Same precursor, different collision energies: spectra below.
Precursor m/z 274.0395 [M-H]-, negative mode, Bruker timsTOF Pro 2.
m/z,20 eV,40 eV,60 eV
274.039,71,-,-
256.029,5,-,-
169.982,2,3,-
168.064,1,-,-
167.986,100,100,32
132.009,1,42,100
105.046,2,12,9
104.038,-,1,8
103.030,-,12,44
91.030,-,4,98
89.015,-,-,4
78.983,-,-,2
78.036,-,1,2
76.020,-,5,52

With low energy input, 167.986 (C7H3ClNO2-) is the prominent product ion; with high energy input, 132.009 (C7H2NO2-) is.
1. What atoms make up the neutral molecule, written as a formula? C13H10ClN3O2
2. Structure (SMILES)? c1(O)cc(Cl)ccc1NC(=O)c1cc(C#N)cn1C
3. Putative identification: N-(4-chloro-2-hydroxyphenyl)-4-cyano-1-methyl-1H-pyrrole-2-carboxamide
